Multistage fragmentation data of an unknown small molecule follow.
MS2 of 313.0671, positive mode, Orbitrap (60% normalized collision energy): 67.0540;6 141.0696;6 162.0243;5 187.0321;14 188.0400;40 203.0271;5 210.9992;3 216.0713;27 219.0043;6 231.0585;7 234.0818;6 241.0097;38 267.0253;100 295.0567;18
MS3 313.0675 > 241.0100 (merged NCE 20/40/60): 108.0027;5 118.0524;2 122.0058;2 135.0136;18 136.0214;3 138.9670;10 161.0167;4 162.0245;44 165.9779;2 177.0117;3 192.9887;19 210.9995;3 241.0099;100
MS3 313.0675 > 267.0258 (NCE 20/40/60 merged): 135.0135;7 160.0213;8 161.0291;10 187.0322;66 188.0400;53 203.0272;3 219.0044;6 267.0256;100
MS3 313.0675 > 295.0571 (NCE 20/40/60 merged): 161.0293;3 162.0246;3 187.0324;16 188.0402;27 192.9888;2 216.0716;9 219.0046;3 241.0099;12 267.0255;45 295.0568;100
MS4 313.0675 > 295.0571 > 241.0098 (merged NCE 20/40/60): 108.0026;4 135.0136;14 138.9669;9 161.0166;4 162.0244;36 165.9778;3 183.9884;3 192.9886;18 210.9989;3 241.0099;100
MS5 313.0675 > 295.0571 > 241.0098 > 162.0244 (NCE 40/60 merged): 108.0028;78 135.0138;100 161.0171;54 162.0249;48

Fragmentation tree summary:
C13H17N2O3S2+ -(C4H8O)-> C9H9N2O2S2+
C13H17N2O3S2+ -(C2H6O)-> C11H11N2O2S2+
C13H17N2O3S2+ -(H2O)-> C13H15N2O2S2+ -(C4H6)-> C9H9N2O2S2+ -(CH3O2S)-> C8H6N2S+
1. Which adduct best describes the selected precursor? [M+H]+
2. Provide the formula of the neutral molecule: C13H16N2O3S2
3. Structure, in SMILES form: CS(=O)(=O)c1cccc2sc(N3CCCC(O)C3)nc12
